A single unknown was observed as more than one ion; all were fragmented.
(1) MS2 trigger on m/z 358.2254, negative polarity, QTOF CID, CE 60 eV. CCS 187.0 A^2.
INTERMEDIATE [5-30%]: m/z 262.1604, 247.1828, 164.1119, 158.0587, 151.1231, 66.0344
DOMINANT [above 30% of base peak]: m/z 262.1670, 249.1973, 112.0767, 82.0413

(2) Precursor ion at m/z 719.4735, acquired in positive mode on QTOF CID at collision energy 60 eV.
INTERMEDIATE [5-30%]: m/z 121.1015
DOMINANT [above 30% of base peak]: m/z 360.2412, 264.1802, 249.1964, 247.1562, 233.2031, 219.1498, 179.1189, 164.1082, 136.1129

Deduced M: 359.2327 from 358.2254 as [M-H]-, 359.2331 from 719.4735 as [2M+H]+.
Q: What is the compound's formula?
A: C19H29N5O2
Q: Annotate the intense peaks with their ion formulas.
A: from the [M-H]- precursor, 262.1670 C13H20N5O-, 249.1973 C15H25N2O-, 151.1231 C9H15N2-, 112.0767 C6H10NO-, 82.0413 C3H4N3-
Q: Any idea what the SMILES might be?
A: C(=O)(c1n[nH]nc1C)N1CCC2(CCCC2NC(=O)CC2CC2C)CC1
